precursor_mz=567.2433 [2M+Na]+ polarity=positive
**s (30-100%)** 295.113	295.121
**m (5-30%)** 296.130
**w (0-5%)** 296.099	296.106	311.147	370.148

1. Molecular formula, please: C14H16N4O2
2. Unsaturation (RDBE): 9
3. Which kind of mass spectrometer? Bruker timsTOF Pro 2
4. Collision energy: 40 eV
5. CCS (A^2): 237.7
